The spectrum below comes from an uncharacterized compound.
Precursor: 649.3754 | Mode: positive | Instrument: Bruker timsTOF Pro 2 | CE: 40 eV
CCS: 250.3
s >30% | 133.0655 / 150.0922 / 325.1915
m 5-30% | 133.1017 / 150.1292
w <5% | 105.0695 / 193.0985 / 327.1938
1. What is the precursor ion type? [2M+H]+
2. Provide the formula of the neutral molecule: C20H24N2O2
3. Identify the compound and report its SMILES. Cc1ccccc1CC(C)NC(=O)NCC1COc2ccccc21
4. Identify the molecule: 3-[(2,3-dihydro-1-benzofuran-3-yl)methyl]-1-[1-(2-methylphenyl)propan-2-yl]urea
